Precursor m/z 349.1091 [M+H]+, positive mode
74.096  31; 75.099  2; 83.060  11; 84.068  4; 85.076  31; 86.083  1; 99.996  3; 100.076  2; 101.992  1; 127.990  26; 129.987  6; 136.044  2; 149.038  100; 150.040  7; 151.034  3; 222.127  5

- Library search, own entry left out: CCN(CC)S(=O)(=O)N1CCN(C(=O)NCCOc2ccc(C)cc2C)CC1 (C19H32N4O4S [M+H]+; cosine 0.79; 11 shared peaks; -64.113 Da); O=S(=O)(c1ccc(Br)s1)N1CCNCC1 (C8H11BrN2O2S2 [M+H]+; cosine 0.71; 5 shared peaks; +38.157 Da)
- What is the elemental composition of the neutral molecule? C13H21ClN4O3S
- Annotate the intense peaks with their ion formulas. 222.127 C8H20N3O2S+; 127.990 C5H3ClNO+; 85.076 C4H9N2+; 83.060 C4H7N2+; 74.096 C4H12N+
- Going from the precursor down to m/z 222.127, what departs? C5H2ClNO
- Unsaturation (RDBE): 5
- Structural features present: amide; sulfonamide; piperazine; aryl chloride
- Assigned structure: CCN(CC)S(=O)(=O)N1CCN(C(=O)c2cc(Cl)c[nH]2)CC1
- Name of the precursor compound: 4-(4-chloro-1H-pyrrole-2-carbonyl)-N,N-diethylpiperazine-1-sulfonamide
- MS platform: Bruker timsTOF Pro 2
- Energy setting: 40 eV
- CCS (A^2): 174.1
